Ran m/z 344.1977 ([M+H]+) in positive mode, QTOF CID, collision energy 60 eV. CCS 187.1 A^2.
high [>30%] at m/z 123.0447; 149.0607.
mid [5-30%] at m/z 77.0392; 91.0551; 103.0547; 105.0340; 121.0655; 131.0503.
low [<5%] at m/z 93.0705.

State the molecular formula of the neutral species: C19H25N3O3. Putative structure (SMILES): CC(C)n1nccc1C1OCCC1NCc1ccc2c(c1)OCCO2.
